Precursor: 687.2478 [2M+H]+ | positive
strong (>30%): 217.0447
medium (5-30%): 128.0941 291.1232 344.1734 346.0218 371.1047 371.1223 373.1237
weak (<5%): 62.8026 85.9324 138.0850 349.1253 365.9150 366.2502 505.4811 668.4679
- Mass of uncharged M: 343.1215
- Which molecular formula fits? C15H17N7OS
- Major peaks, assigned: 128.0941 C4H10N5+
- Identify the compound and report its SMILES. Cc1ccccc1-c1cnc(NC(=O)NC(C)c2nnnn2C)s1
- Which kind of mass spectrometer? Bruker timsTOF Pro 2
- Collision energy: 40 eV
- CCS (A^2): 265.6
